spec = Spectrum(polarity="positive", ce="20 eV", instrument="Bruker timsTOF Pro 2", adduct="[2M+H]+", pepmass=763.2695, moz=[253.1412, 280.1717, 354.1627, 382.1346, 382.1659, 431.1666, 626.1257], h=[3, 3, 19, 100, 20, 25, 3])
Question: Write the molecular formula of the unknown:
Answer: C18H18F3N3O3
